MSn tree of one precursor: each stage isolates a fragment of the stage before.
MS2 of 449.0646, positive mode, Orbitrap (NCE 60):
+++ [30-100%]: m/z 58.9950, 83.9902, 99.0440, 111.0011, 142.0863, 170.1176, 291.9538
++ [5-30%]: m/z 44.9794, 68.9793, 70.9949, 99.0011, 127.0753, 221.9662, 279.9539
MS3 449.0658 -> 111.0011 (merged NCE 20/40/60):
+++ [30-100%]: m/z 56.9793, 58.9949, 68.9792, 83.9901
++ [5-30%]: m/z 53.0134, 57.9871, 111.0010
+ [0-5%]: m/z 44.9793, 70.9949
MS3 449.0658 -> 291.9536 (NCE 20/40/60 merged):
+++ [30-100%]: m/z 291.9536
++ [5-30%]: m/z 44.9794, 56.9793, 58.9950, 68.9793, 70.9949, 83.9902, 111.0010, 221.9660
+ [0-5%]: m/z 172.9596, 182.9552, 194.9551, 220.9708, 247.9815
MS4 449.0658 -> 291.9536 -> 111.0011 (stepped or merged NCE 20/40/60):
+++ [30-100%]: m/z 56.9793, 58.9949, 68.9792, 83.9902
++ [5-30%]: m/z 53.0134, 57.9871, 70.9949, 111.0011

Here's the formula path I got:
C19H22BrN4O2S+ -(C8H15NO2)-> C11H7BrN3S+
{"adduct": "[M+H]+", "formula": "C19H21BrN4O2S", "smiles": "CCOC(=O)C1CCCN(Cc2cn3c(-c4ccc(Br)cc4)nnc3s2)C1"}
